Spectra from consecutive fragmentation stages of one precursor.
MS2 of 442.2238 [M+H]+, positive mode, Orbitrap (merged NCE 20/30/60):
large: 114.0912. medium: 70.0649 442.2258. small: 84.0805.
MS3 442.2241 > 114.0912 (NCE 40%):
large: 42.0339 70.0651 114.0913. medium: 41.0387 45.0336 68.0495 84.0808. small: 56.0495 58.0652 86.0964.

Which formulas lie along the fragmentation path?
C26H28N5O2+ -(C20H16N4O)-> C6H12NO+
1. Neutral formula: C26H27N5O2
2. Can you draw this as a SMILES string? c1ccc(-c2nn3c(c2-c2ccnc4cc(OCCN5CCOCC5)ccc24)CCC3)nc1
